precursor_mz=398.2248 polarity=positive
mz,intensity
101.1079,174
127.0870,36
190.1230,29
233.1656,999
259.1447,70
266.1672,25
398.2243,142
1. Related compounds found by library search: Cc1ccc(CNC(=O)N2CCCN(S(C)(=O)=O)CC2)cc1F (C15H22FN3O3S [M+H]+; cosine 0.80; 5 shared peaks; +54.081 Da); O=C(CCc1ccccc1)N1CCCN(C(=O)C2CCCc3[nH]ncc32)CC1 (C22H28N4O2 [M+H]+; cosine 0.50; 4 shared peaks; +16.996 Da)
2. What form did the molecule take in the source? [M+H]+
3. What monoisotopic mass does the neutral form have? 397.2166
4. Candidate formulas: C10H27F4N9O3 (+0.6 ppm), C23H28FN3O2 (+2.4 ppm), C18H29ClFN7 (+4.6 ppm), C19H34ClF2NO3 (-5.0 ppm); 56 CHNOPSFCl formulas within 10 ppm
5. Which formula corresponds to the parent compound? C23H28FN3O2
6. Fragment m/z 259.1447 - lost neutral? C8H10FN
7. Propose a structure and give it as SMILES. O=C(CCc1ccccc1)N1CCCN(C(=O)NCCc2ccc(F)cc2)CC1
8. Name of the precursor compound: N-[2-(4-fluorophenyl)ethyl]-4-(3-phenylpropanoyl)-1,4-diazepane-1-carboxamide
9. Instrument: Bruker timsTOF Pro 2
10. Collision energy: 20 eV
11. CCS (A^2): 189.3
